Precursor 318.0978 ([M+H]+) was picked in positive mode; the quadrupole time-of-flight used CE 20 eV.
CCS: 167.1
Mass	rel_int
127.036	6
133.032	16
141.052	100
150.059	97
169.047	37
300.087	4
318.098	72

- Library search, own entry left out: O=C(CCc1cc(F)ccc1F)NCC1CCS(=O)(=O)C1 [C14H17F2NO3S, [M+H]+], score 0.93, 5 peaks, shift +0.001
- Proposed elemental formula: C14H17F2NO3S
- Groups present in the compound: amide, sulfone, benzene ring, aryl fluoride
- SMILES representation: O=C(CCc1ccc(F)c(F)c1)NCC1CCS(=O)(=O)C1
